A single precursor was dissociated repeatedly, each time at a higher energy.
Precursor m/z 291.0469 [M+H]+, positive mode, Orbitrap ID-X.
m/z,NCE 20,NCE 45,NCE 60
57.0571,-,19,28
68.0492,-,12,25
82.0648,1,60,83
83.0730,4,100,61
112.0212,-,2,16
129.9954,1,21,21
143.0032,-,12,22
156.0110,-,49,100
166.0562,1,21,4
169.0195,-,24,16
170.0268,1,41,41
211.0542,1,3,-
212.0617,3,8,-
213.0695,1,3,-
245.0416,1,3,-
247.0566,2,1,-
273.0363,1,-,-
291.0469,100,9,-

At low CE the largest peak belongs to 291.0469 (C10H15N2O4S2+); by high CE, 156.0110 (C6H6NO2S+) is largest.
Formula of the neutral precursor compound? C10H14N2O4S2
SMILES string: CS(=O)(=O)N1CCC(c2ncc(C(=O)O)s2)CC1
Title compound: 2-(1-methanesulfonylpiperidin-4-yl)-1,3-thiazole-5-carboxylic acid
